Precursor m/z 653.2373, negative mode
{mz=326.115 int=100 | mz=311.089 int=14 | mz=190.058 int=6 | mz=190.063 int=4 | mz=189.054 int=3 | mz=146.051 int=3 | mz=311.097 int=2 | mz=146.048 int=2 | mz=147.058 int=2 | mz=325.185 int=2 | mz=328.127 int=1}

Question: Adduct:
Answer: [2M-H]-
Question: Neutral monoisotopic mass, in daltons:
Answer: 327.1219
Question: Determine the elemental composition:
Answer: C17H17N3O4
Question: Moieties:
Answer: amide, phenol, methoxy, benzene ring, imidazole
Question: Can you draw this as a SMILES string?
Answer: COc1ccc(CNC(=O)c2ccc3c(c2)[nH]c(=O)n3C)cc1O
Question: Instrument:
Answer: Bruker timsTOF Pro 2
Question: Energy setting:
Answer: 20/40/60 eV combined
Question: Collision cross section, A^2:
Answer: 258.4
